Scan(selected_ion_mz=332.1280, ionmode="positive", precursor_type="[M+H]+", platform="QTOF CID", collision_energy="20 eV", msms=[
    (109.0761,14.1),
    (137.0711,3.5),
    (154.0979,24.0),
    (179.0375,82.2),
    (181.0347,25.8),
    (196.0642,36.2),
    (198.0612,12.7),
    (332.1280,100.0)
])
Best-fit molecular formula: C16H18ClN5O. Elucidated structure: Cc1n[nH]c(C)c1CC(=O)NC(C)c1nc2cc(Cl)ccc2[nH]1.
